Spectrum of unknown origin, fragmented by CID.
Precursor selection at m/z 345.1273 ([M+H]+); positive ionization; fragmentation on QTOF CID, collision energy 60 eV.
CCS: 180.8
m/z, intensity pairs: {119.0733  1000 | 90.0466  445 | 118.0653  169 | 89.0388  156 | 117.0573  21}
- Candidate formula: C18H20N2O3S
- Structure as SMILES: O=C(CNc1cccc(CS(=O)(=O)c2ccccc2)c1)NC1CC1
